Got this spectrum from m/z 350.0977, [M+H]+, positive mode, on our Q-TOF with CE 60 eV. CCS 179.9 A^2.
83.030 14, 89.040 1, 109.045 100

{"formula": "C16H16FN3O3S", "fragments": "109.045 C7H6F+", "diagnostic_ions": "109.045 = fluorobenzyl", "smiles": "Cc1cc(S(=O)(=O)Nc2ccnn2Cc2ccc(F)cc2)c(C)o1"}
